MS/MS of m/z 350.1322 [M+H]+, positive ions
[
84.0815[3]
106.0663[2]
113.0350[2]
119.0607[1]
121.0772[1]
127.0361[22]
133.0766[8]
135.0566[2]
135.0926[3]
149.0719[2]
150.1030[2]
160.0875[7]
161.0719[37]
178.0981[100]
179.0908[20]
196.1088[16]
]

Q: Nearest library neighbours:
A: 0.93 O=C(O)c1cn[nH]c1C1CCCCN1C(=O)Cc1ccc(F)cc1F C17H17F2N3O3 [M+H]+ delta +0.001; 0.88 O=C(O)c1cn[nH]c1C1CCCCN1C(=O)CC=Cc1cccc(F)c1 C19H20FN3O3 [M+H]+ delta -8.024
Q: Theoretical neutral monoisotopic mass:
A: 349.1238
Q: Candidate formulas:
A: C8H19F3N7O3P (+2.9 ppm), C17H17F2N3O3 (+3.2 ppm), C11H19F4N3O5 (-3.3 ppm), C21H20NO2P (+5.0 ppm), C12H23F4N3S2 (-5.8 ppm); 76 CHNOPSFCl formulas within 10 ppm
Q: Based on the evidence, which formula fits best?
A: C17H17F2N3O3
Q: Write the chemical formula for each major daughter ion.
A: 127.0361 C7H5F2+
Q: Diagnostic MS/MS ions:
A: 84.0815 = tetrahydropyridinium (piperidine type)
Q: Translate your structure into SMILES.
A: O=C(O)c1cn[nH]c1C1CCCCN1C(=O)Cc1cccc(F)c1F
Q: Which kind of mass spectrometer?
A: Bruker timsTOF Pro 2
Q: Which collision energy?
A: 40 eV
Q: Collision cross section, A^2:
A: 173.4
